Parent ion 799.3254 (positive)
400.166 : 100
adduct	[2M+H]+
neutral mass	399.1583
formula	C24H21N3O3
groups	amide; methoxy; benzene ring; indole
smiles	COc1ccccc1NC(=O)c1ccc(NC(=O)Cc2c[nH]c3ccccc23)cc1
instrument	Bruker timsTOF Pro 2
collision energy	20 eV
ccs	282.4
